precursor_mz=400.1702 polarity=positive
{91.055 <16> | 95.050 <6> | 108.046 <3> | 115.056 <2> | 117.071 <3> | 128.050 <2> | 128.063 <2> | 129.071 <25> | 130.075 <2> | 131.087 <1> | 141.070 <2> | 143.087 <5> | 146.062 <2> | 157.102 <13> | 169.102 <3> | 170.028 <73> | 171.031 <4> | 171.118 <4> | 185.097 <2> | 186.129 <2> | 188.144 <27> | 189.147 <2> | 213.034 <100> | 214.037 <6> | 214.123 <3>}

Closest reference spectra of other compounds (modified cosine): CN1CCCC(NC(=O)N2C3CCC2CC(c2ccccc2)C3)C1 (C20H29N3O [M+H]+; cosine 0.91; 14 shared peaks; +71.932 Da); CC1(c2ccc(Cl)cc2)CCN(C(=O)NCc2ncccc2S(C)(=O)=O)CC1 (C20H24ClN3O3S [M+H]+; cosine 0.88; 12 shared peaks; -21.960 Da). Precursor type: [M+H]+. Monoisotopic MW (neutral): 399.1617. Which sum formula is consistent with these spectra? C21H25N3O3S. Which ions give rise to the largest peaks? 188.144 C13H18N+, 170.028 C7H8NO2S+, 129.071 C10H9+. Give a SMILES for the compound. CS(=O)(=O)c1cccnc1CNC(=O)N1CC(c2ccccc2)C2(CCC2)C1. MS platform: Bruker timsTOF Pro 2. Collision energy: 40 eV. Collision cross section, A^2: 199.5.
